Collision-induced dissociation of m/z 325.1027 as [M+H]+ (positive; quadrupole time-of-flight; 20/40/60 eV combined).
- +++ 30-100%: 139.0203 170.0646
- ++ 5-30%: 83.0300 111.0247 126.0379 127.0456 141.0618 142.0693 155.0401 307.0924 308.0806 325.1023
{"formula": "C15H17FN2O3S", "smiles": "CC(C)c1nc(C(CO)NC(=O)c2ccc(O)c(F)c2)cs1"}
